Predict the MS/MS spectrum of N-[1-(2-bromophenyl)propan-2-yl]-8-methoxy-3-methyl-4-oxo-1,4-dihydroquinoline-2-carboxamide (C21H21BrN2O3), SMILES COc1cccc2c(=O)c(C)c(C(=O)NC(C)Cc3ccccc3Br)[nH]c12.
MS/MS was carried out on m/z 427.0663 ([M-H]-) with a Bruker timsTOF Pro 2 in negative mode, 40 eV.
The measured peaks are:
+++ 30-100%: [173.0482 [C10H7NO2-] / 188.0724 [C11H10NO2-]]
++ 5-30%: [78.9192 [Br-] / 216.0555 [C11H8N2O3-] / 231.0784 [C12H11N2O3-] / 243.0770 [C13H11N2O3-] / 317.0932]
+ 0-5%: [168.9669 [C7H6Br-] / 412.0454 [C20H17BrN2O3-]]
